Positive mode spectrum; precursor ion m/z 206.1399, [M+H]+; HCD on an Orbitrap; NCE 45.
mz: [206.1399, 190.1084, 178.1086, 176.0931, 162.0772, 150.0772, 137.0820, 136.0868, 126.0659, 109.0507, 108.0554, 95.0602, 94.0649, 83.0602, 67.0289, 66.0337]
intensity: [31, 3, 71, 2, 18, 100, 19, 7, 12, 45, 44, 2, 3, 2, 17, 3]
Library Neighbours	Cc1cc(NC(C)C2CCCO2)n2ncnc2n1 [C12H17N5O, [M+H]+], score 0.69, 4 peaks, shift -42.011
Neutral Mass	205.1327
Formula	C10H15N5
Class	Organoheterocyclic compounds > Triazolopyrimidines
Smiles	CCN(CC)c1cc(C)nc2ncnn12
Name	trapidil
